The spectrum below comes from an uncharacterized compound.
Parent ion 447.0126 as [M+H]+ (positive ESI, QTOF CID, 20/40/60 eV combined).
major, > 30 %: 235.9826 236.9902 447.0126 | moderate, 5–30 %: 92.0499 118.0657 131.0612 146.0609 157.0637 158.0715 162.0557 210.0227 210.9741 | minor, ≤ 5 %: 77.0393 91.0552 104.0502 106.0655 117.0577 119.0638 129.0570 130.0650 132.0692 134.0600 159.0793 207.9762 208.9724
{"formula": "C18H15BrN4O3S", "groups": "lactam; aniline nitrogen; sulfonamide; benzene ring; pyrazole; aryl bromide", "smiles": "O=C1CCc2cc(S(=O)(=O)Nc3c(Br)cnn3-c3ccccc3)ccc2N1", "name": "N-(4-bromo-1-phenyl-1H-pyrazol-5-yl)-2-oxo-1,2,3,4-tetrahydroquinoline-6-sulfonamide"}
